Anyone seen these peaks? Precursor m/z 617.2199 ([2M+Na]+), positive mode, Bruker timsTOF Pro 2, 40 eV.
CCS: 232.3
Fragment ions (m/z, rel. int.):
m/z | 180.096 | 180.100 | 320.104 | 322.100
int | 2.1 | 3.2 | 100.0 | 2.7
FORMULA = C13H19N3O3S
FRAGMENTS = 320.104 C13H19N3NaO3S+, 180.100 C8H15NNaO2+
SMILES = O=C(O)CCC1CCCN(C(=O)NCc2cscn2)C1
NAME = 3-(1-{[(1,3-thiazol-4-yl)methyl]carbamoyl}piperidin-3-yl)propanoic acid
